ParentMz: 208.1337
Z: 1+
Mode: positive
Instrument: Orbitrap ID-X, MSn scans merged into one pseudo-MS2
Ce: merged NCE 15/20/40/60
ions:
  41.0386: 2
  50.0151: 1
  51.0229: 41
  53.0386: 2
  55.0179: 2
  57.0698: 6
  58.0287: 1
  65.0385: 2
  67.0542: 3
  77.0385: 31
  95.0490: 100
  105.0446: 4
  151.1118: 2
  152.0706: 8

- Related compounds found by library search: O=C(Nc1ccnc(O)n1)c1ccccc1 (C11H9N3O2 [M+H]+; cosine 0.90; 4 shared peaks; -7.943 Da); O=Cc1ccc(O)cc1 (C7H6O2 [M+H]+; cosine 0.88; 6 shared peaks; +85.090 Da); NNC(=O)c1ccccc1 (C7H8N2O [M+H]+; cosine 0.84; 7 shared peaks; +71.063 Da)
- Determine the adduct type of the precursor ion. [M+H]+
- Formulas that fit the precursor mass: C5H17N7S (-0.9 ppm), C12H17NO2 (+2.4 ppm), C9H18FNO3 (-3.1 ppm)
- Candidate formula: C12H17NO2
- Fragment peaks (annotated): 152.0706 C8H10NO2+; 95.0490 C6H7O+; 77.0385 C6H5+; 67.0542 C5H7+; 57.0698 C4H9+
- Likely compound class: Benzene and substituted derivatives / Phenyl methylcarbamates
- Deduced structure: CCC(C)c1ccccc1OC(=O)NC
- Which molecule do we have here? Fenobucarb
